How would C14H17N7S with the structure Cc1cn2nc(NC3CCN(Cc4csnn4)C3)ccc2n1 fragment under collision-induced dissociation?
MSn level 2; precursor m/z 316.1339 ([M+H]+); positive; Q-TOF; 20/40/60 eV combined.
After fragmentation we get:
82.0663 = 0.06 (C5H8N+); 106.0658 = 0.07; 107.0633 = 0.04; 121.0641 = 0.04; 122.0716 = 0.04; 132.0563 = 0.04 (C7H6N3+); 133.0642 = 0.04 (C7H7N3+); 134.0722 = 0.12 (C7H8N3+); 140.0539 = 0.05; 148.0768 = 0.08; 149.0830 = 0.65 (C7H9N4+); 161.0835 = 0.07 (C8H9N4+); 173.0830 = 0.06 (C9H9N4+); 174.0900 = 0.03 (C9H10N4+); 175.0988 = 0.17 (C9H11N4+); 187.0987 = 0.21 (C10H11N4+); 216.1250 = 1.00 (C11H14N5+); 230.1409 = 0.27 (C12H16N5+); 288.1287 = 0.14; 316.1345 = 0.42 (C14H18N7S+)
